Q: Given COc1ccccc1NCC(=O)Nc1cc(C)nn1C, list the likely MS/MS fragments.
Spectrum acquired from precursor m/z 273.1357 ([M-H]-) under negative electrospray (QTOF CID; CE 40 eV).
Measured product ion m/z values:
95.0487 651 C6H7O-
108.0571 127 C5H6N3-
110.0725 999 C5H8N3-
120.0440 23 C7H6NO-
120.0555 20 C6H6N3-
195.0704 23
211.0978 22 C12H11N4-
Ion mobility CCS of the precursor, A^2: 170.6
